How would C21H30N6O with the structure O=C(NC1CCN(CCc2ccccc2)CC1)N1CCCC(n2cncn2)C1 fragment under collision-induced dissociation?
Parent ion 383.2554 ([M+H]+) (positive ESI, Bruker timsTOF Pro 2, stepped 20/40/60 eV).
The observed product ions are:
**large** 105.0704 231.1499
**medium** 188.1437 383.2558
**small** 77.0393 79.0548 84.0815 103.0548 139.0871 153.1140
Collision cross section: 189.3
